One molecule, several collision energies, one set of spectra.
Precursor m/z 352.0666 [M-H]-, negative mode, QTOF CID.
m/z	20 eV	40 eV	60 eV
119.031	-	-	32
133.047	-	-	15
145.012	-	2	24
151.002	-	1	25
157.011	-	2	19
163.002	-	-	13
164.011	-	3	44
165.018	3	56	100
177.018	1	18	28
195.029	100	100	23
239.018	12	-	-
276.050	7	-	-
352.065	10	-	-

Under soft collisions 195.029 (C10H8FOS-) leads; under hard collisions 165.018 (C9H6FS-) leads.
{"fragments": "195.029 C10H8FOS-; 177.018 C10H6FS-; 165.018 C9H6FS-; 163.002 C9H4FS-; 157.011 C10H5S-; 151.002 C8H4FS-; 145.012 C9H5S-", "formula": "C16H16FNO5S", "smiles": "O=C(O)C1COCCN1C(=O)c1sc2cccc(F)c2c1COC"}
